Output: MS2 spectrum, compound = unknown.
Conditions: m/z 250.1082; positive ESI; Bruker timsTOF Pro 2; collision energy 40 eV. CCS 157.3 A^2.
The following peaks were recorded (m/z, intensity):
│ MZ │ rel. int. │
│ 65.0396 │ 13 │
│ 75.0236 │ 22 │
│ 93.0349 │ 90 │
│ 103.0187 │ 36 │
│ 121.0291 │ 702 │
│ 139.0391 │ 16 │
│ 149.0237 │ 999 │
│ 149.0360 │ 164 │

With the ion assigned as [M+H]+, the free molecule has mass 250.1082 - 1.0073 = 249.1009.
Q: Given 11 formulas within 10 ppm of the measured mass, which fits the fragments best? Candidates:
C13H15NO4 +3.3 ppm, 92%
C11H17F2NOS +4.1 ppm, 55%
C11H12FN5O -6.7 ppm, 50%
C8H16ClN5O2 +6.7 ppm, 50%
C7H16N5O3P +7.4 ppm, 55%
Best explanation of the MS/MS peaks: C13H15NO4 (+3.3 ppm, RDBE 7).
Main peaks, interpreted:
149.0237 C8H5O3+, loss of C5H11NO
121.0291 C7H5O2+, loss of C6H11NO2
103.0187 C7H3O+, loss of C6H13NO3
93.0349 C6H5O+, loss of C7H11NO3
These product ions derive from CC1CN(C(=O)c2ccc(C(=O)O)cc2)CCO1, molecular formula C13H15NO4.
